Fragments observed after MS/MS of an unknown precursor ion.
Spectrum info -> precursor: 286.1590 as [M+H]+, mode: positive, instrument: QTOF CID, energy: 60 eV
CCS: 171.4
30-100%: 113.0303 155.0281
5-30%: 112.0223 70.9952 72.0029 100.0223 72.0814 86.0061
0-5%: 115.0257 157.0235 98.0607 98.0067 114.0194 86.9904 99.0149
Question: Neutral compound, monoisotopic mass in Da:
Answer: 285.1511
Question: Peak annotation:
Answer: 155.0281 C6H7N2OS+, 113.0303 C5H7NS+, 112.0223 C5H6NS+, 100.0223 C4H6NS+, 72.0814 C4H10N+
Question: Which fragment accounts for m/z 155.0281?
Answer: C6H7N2OS+
Question: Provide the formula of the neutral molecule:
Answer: C13H23N3O2S
Question: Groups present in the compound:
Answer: alcohol, urea, thiazole
Question: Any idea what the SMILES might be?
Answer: Cc1ncc(CNC(=O)N(CC(C)(C)O)C(C)C)s1
